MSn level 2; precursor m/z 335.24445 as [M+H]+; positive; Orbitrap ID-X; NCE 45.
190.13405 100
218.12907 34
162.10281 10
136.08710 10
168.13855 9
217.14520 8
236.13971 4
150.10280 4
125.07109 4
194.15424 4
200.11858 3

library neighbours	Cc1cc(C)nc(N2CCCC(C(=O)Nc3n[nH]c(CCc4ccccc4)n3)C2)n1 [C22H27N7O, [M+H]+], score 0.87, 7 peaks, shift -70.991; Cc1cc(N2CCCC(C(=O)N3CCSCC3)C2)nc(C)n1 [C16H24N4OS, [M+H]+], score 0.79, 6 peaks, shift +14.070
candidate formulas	C18H30N4O2 (+0.9 ppm), C18H38OS2 (+2.3 ppm), C15H31FN4O3 (-2.5 ppm), C17H35ClN2O2 (-4.6 ppm); 8 CHNOPSFCl formulas within 5 ppm
formula	C18H30N4O2
groups	amide, alcohol, piperidine, pyrimidine
smiles	CCC(C)C(CO)NC(=O)C1CCCN(c2nc(C)cc(C)n2)C1
